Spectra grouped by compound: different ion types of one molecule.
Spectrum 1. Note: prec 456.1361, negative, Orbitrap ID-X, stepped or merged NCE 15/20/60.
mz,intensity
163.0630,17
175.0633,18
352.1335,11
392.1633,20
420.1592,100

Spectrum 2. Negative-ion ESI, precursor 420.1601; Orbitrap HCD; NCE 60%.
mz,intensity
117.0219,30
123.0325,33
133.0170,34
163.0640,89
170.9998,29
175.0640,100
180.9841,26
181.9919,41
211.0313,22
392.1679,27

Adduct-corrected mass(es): 421.1667 from 456.1361 as [M+Cl]-, 421.1674 from 420.1601 as [M-H]-.
1. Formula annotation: C20H27N3O5S
2. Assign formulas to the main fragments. from the [M+Cl]- precursor, 420.1592 C20H26N3O5S-; 392.1633 C19H26N3O4S-; 352.1335 C16H22N3O4S-
3. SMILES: CCC1Oc2ccc(S(=O)(=O)N3CCC(C(=O)N4CCCC4)CC3)cc2NC1=O
4. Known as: 2-ETHYL-6-{[4-(PYRROLIDINE-1-CARBONYL)PIPERIDIN-1-YL]SULFONYL}-3,4-DIHYDRO-2H-1,4-BENZOXAZIN-3-ONE
